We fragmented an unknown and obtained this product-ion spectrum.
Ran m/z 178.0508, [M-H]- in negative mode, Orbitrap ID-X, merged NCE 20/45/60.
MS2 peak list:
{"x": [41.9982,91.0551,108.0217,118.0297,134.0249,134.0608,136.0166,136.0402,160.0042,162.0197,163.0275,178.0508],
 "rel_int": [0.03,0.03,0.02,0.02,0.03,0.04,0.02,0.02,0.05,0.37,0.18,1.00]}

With [M-H]- as the ion type, we get M = 178.0508 + 1.0073 = 179.0581.
Candidate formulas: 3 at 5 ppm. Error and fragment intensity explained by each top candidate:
C7H11F2NS +0.3 ppm, 81%
C9H9NO3 -0.9 ppm, 94%
C4H10ClN5O +3.8 ppm, 10%
The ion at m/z 134.0608 discriminates the candidates: C9H9NO3 gives C8H8NO-, while C7H11F2NS offers no subformula.
Note: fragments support C9H9NO3 best. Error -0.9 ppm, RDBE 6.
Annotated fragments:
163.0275 C8H5NO3-, loss of a methyl radical (CH3)
162.0197 C8H4NO3-, loss of CH4
134.0608 C8H8NO-, loss of CO2
91.0551 C7H7-, loss of C2HNO3
Matched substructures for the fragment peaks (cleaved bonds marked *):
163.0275 *C1NC(=O)c2cc(O)cc(O)c21
162.0197 *C1NC(=O)c2cc(O)cc(O)c21
Thus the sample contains 4,6-Dihydroxy-3-methyl-2,3-dihydroisoindol-1-one (C9H9NO3), drawn as CC1NC(=O)c2cc(O)cc(O)c21.
Compound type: Isoindoles and derivatives / Isoindoles
